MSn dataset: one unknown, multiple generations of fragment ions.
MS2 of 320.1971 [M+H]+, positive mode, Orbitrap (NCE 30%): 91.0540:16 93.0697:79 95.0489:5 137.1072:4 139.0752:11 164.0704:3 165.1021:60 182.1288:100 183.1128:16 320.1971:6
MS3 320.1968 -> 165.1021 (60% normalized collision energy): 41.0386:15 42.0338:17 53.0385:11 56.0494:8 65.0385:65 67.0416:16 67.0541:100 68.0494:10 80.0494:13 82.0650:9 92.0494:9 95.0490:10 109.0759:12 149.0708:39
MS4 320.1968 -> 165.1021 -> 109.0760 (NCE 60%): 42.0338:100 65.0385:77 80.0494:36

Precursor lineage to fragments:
C17H26N3O3+ -(C8H13NO2)-> C9H13N2O+ -(C3H4O)-> C6H9N2+
FORMULA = C17H25N3O3
SMILES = CCc1n[nH]c(=O)c(CNC(=O)C2CC23CCOCC3)c1CC
